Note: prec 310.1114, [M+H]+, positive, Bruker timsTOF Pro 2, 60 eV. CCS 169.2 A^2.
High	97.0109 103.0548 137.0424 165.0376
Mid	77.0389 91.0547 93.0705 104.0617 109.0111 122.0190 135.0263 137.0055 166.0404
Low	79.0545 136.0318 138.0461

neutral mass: 309.1035
candidate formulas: C15H19NO4S (+2.1 ppm), C12H18ClF2N3O2 (-4.7 ppm), C13H22ClFNO2P (-6.3 ppm), C7H18ClF2N5O4 (+8.4 ppm); 42 CHNOPSFCl formulas within 10 ppm
formula: C15H19NO4S
precursor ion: C15H20NO4S+
rdbe: 7
smiles: C1CN(C(=O)c2csc3c2CCCC3)CC(CC(=O)O)O1
